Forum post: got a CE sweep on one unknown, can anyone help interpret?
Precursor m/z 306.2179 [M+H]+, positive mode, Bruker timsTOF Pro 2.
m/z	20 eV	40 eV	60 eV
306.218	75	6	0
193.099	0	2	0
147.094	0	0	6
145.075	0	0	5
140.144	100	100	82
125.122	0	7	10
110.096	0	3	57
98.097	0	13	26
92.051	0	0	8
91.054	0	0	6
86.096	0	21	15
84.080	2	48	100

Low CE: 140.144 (C9H18N+) most intense. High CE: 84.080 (C5H10N+) most intense.
Q: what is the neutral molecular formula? C17H27N3O2
Any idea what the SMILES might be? c1ccc(NC2CCN(CC(C)C)CC2)cc1NC(=O)CO
